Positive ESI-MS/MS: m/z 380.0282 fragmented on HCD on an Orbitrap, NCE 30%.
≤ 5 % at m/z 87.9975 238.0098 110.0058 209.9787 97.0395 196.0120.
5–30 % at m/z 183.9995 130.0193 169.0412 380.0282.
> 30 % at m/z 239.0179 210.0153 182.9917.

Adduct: [M+H]+
Candidate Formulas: C12H10ClF3N5O2P (-0.9 ppm), C16H14ClN3O2S2 (-1.8 ppm), C17H9F3NO4P (-3.2 ppm); 90 CHNOPSFCl formulas within 5 ppm
Formula: C16H14ClN3O2S2
Precursor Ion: C16H15ClN3O2S2+
Smiles: Cc1cc(Cl)ccc1OC(C)C(=O)Nc1nnc(-c2cccs2)s1
Name: 2-(4-chloro-2-methylphenoxy)-N-(5-thien-2-yl-1,3,4-thiadiazol-2-yl)propanamide
